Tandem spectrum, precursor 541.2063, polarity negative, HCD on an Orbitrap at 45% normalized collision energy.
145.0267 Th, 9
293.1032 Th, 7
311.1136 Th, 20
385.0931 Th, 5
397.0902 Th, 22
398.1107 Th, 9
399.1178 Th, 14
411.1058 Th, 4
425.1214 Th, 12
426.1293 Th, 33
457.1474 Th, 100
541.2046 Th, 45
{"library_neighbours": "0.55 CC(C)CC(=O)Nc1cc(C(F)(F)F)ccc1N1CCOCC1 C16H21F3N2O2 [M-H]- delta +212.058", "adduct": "[M-H]-", "formula": "C28H29F3N4O4", "fragments": "293.1032 C16H13N4O2-; 145.0267 C7H4F3-", "class": "Pyridines and derivatives / Bipyridines and oligopyridines", "smiles": "N1(c2cc(-c3cc(NC(=O)c4cccc(C(F)(F)F)c4)cnc3C)cnc2OC2CCOCC2)CCOCC1"}
